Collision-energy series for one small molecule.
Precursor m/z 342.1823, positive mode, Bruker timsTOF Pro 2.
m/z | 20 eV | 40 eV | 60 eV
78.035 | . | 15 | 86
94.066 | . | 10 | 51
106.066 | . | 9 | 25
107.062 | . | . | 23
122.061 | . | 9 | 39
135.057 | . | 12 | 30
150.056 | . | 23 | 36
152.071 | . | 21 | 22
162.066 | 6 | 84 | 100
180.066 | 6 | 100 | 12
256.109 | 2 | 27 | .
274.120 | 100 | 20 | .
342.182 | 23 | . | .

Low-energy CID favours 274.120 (C14H16N3O3+), whereas high-energy CID favours 162.066 (C8H8N3O+).
adduct: [M+H]+
fragments: 274.120 C14H16N3O3+; 256.109 C14H14N3O2+; 180.066 C9H10NO3+; 162.066 C8H8N3O+; 152.071 C8H10NO2+; 150.056 C8H8NO2+; 135.057 C7H7N2O+; 122.061 C7H8NO+
formula: C19H23N3O3
smiles: O=C(c1coc(C2CCOCC2)n1)N(c1ccccn1)C1CCCC1
